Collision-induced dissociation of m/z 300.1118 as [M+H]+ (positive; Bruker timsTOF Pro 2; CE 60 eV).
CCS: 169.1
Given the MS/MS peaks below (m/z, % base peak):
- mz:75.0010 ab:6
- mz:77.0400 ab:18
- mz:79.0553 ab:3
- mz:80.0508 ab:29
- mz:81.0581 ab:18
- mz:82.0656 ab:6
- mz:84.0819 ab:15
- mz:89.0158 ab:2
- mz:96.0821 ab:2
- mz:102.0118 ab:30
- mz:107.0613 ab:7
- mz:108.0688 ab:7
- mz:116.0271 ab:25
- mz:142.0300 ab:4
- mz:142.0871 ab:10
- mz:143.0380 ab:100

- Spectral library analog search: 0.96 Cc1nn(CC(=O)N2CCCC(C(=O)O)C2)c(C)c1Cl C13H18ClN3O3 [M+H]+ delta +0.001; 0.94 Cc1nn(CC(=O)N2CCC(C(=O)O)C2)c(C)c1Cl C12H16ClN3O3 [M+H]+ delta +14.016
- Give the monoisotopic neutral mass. 299.1037
- So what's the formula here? C13H18ClN3O3
- Which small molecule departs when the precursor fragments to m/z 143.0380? C7H11NO3
- Resolved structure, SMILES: Cc1nn(CC(=O)N2CCC(C)(C(=O)O)C2)c(C)c1Cl
- What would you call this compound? 1-[2-(4-chloro-3,5-dimethyl-1H-pyrazol-1-yl)acetyl]-3-methylpyrrolidine-3-carboxylic acid
